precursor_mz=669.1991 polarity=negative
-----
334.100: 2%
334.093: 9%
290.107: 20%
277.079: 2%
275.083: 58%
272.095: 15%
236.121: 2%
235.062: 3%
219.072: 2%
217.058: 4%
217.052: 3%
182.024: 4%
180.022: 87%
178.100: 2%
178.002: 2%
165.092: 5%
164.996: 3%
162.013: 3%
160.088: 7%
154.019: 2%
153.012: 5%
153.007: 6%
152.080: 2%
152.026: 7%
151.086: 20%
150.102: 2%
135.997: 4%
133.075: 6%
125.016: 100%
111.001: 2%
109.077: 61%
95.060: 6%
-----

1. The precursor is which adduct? [2M-H]-
2. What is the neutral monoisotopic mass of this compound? 335.1037
3. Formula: C16H18ClN3O3
4. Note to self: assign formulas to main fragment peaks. 290.107 C15H17ClN3O-; 180.022 C9H7ClNO-; 160.088 C9H10N3-; 153.012 C8H6ClO-; 151.086 C8H11N2O-; 125.016 C7H6Cl-; 109.077 C6H9N2-; 95.060 C5H7N2-
5. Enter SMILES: CCc1cc(C(=O)N(CC(=O)O)Cc2ccc(Cl)cc2)n(C)n1
6. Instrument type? Bruker timsTOF Pro 2
7. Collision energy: 60 eV
8. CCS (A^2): 257.7
